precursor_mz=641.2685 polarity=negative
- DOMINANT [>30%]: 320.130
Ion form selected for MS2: [2M-H]-. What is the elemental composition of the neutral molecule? C17H20FNO4. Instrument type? Bruker timsTOF Pro 2. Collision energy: 20 eV. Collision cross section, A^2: 241.8.
